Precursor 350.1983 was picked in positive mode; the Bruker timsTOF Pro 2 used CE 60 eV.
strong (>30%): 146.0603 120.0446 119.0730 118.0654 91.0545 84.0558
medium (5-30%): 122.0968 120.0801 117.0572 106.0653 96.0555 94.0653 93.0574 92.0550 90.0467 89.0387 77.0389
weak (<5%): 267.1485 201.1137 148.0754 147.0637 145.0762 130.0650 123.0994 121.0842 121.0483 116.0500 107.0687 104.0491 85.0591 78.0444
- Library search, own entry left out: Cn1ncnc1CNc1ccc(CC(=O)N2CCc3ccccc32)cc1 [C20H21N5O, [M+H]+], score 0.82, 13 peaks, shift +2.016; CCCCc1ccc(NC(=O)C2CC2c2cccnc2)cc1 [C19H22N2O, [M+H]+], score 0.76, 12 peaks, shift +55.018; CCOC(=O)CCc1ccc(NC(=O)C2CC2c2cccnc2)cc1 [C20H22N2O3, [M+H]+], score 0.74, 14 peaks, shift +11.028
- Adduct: [M+H]+
- Theoretical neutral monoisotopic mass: 349.1903
- Formulas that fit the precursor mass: C9H26ClF2N9O (-1.9 ppm), C20H23N5O (+2.2 ppm), C16H28FNO6 (+2.7 ppm), C15H23F4N5 (+5.9 ppm); 29 CHNOPSFCl formulas within 10 ppm
- What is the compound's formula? C20H23N5O
- For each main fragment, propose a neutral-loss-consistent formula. 146.0603 C9H8NO+, 120.0446 C7H6NO+, 119.0730 C8H9N+, 118.0654 C8H8N+, 84.0558 C3H6N3+
- Groups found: amide, aniline nitrogen, benzene ring
- Give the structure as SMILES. CCN(C(=O)Cc1ccc(NCc2ncnn2C)cc1)c1ccccc1
- Title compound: N-ethyl-2-(4-{[(1-methyl-1H-1,2,4-triazol-5-yl)methyl]amino}phenyl)-N-phenylacetamide
